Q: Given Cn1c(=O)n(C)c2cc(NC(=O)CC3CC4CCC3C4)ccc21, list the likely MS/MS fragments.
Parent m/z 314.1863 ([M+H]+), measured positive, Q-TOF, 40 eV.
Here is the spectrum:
30-100%: 178.0983. 5-30%: 67.0542, 95.0857, 109.1014, 162.0793, 163.0748, 176.0825, 177.0896, 179.0964. 0-5%: 121.0765, 161.0713, 314.1869.
Collision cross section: 183.6
